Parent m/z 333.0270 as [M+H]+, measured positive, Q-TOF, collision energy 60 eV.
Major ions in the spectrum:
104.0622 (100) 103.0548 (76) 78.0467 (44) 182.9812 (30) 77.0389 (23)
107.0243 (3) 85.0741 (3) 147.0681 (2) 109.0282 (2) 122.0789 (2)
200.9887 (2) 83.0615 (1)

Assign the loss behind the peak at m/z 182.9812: C4H10N2O2S. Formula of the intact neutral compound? C12H17BrN2O2S. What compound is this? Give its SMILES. Cc1cc(S(=O)(=O)N2CCC(N)C2)c(C)cc1Br.
